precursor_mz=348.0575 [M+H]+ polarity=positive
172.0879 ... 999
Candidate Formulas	C9H5F4N9O2 (0.0 ppm), C10H18FNO7S2 (-1.9 ppm), C16H14ClN3O2S (+2.0 ppm), C12H12F3N5S2 (+4.6 ppm); 108 CHNOPSFCl formulas within 10 ppm
Formula	C16H14ClN3O2S
Groups	sulfone; benzene ring; aryl chloride
Smiles	Cn1c(CS(=O)(=O)c2cccc(Cl)c2)nnc1-c1ccccc1
Instrument	Bruker timsTOF Pro 2
Collision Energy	40 eV
Ccs	180.4
